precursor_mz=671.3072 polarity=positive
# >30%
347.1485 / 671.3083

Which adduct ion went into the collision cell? [2M+Na]+. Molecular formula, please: C18H20N4O2. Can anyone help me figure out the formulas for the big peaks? 347.1485 C18H20N4NaO2+. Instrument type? Bruker timsTOF Pro 2. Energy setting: 20 eV. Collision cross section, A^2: 273.5.
